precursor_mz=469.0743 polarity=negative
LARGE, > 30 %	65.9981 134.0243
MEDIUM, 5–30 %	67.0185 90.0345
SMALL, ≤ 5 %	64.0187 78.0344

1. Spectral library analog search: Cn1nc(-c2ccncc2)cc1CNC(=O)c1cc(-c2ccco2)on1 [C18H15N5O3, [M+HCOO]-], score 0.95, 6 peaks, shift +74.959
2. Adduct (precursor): [M-H]-
3. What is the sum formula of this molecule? C20H12F6N4O3
4. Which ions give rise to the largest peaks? 134.0243 C7H4NO2-, 90.0345 C6H4N-, 67.0185 C4H3O-, 65.9981 C3NO-, 64.0187 C4H2N-
5. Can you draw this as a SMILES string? c1(-c2ccco2)cc(C(=O)Nc2cnn(Cc3ccc(C(F)(F)F)cc3C(F)(F)F)c2)no1
6. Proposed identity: Ceapin-A7
7. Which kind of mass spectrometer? Orbitrap ID-X
8. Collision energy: 60% (normalized)
